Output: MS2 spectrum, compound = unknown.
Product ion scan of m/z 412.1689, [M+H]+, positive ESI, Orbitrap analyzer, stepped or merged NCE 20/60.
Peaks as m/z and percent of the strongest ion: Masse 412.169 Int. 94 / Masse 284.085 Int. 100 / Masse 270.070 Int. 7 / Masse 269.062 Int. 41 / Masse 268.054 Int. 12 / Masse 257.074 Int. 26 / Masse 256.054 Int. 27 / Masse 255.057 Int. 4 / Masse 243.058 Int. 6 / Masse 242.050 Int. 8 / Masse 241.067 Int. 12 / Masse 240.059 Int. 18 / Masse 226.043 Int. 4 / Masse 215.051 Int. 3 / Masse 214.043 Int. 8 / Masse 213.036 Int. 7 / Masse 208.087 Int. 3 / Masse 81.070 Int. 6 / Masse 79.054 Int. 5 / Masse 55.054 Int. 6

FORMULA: C22H25N3O3S
SMILES: COc1ccc(-c2csc3ncnc(N4CCOCC5(CCOCC5)C4)c23)cc1
